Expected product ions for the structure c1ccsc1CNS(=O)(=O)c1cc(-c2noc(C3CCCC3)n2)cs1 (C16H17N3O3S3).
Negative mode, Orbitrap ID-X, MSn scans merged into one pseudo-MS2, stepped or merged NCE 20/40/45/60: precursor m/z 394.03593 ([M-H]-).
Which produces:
| m/z | rel. int. | ion |
|---|---|---|
| 40.00651 | 7 | CN2- |
| 63.96183 | 9 | O2S- |
| 64.96966 | 77 | HO2S- |
| 65.01443 | 36 | C3HN2- |
| 68.00152 | 13 | C2N2O- |
| 82.99549 | 12 | C4H3S- |
| 93.97576 | 6 |  |
| 123.00213 | 63 | C5H3N2S- |
| 135.99725 | 17 |  |
| 137.07194 | 74 | C7H9N2O- |
| 219.05942 | 34 | C11H11N2OS- |
| 394.03583 | 100 | C16H16N3O3S3- |
